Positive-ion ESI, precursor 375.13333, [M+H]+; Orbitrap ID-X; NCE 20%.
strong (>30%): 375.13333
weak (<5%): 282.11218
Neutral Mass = 374.1267
Candidate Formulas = C16H19N6O3P (+1.1 ppm), C22H18N2O4 (-1.6 ppm), C21H21F2O2P (+3.6 ppm); 61 CHNOPSFCl formulas within 5 ppm
Formula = C22H18N2O4
Smiles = COc1ccccc1-c1c(NC(=O)c2ccco2)n(C)c2ccccc2c1=O
